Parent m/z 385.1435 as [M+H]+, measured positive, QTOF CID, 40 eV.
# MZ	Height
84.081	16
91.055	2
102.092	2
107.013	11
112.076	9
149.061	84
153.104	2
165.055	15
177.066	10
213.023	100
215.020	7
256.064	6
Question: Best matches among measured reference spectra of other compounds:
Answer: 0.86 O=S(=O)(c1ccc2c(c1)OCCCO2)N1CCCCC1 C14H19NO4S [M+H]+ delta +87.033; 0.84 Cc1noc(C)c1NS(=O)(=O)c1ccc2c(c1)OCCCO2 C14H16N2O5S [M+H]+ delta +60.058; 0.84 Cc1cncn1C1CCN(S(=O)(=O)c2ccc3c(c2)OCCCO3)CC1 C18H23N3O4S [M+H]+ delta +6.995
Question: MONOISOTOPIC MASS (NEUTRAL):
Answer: 384.1355
Question: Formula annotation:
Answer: C17H24N2O6S
Question: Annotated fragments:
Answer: 213.023 C9H9O4S+; 149.061 C9H9O2+; 112.076 C6H10NO+; 107.013 C6H3O2+; 84.081 C5H10N+
Question: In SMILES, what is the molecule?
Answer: N1(C(=O)CN(C)S(=O)(=O)c2ccc3c(c2)OCCCO3)CCCC1CO
